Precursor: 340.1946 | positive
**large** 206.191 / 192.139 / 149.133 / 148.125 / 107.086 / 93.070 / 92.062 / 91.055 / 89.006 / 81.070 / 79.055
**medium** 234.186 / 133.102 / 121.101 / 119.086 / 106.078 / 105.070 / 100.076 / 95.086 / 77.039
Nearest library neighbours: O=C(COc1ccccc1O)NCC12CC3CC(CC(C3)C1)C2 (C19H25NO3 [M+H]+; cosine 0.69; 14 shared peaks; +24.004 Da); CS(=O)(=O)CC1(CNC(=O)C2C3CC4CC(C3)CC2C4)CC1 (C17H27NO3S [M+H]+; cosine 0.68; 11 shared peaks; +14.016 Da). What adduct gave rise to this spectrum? [M+H]+. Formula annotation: C18H29NO3S. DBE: 5. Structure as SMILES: CC(C)(C(=O)NCC1C2CC3CC(C2)CC1C3)S(=O)(=O)C1CC1. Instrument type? Bruker timsTOF Pro 2. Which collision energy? 60 eV. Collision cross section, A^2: 184.3.
